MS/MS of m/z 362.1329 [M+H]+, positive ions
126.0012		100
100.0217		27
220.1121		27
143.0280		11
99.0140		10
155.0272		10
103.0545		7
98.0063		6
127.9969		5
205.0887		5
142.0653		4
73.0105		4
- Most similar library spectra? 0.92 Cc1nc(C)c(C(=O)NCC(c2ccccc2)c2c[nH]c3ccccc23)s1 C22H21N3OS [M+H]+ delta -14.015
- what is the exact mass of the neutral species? 361.1249
- Possible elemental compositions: C10H16FN9O5 (-0.6 ppm), C21H19N3OS (+2.0 ppm), C11H20FN9S2 (-3.0 ppm), C10H19ClF3N7O2 (+4.3 ppm); 88 CHNOPSFCl formulas within 10 ppm
- What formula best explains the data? C21H19N3OS
- Parent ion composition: C21H20N3OS+
- Major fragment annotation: 220.1121 C16H14N+; 143.0280 C5H7N2OS+; 126.0012 C5H4NOS+; 100.0217 C4H6NS+; 99.0140 C4H5NS+
- Write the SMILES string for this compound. Cc1ncsc1C(=O)NCC(c1ccccc1)c1c[nH]c2ccccc12
- Which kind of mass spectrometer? Bruker timsTOF Pro 2
- Collision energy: 40 eV
- CCS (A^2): 189.3
